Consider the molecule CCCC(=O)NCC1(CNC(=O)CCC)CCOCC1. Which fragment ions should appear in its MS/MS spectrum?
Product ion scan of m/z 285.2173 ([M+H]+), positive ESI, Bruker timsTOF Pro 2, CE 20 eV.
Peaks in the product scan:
**DOMINANT, above 30% of base peak** 285.218 [C15H29N2O3+], 215.176 [C11H23N2O2+], 198.149 [C11H20NO2+]
**INTERMEDIATE, 5-30%** 197.165 [C11H21N2O+], 128.108 [C7H14NO+]
**MINOR, below 5%** 267.207 [C15H27N2O2+]
CCS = 171.4
